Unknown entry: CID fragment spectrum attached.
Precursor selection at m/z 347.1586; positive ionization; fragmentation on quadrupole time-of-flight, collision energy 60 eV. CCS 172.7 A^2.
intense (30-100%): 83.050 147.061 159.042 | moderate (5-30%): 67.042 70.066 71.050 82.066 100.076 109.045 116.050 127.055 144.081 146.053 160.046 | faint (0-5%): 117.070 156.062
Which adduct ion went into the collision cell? [M+H]+. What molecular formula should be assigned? C16H21F3N2O3. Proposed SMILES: CC(Cc1ccccc1C(F)(F)F)NC(=O)NCC1(O)CCOC1.
